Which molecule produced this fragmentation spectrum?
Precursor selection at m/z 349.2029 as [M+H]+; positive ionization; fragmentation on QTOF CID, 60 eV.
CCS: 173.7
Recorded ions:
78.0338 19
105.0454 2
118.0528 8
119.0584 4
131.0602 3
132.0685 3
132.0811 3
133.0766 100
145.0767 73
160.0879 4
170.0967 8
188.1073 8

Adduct [M+H]+ -> M = 349.2029 - 1.0073 = 348.1956 Da
Elemental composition C21H24N4O (+1.8 ppm, RDBE 12), picked from 34 formulas within 10 ppm.
Major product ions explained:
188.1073 C12H14NO+, loss of C9H11N3
170.0967 C12H12N+, loss of C9H13N3O
160.0879 C9H10N3+, loss of C12H15NO
145.0767 C9H9N2+, loss of C12H16N2O
133.0766 C8H9N2+, loss of C13H16N2O
132.0811 C9H10N+, loss of C12H15N3O
118.0528 C7H6N2+, loss of C14H19N2O
Annotation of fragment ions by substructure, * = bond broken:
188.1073 *C(C)c1cccc(N2CCCC2=O)c1
160.0879 *NCc1c(C)nc2ccccn12
145.0767 *Cc1c(C)nc2ccccn12
133.0766 *c1c(C)nc2ccccn12
The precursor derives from 1-(3-{1-[({2-methylimidazo[1,2-a]pyridin-3-yl}methyl)amino]ethyl}phenyl)pyrrolidin-2-one (C21H24N4O), SMILES Cc1nc2ccccn2c1CNC(C)c1cccc(N2CCCC2=O)c1.
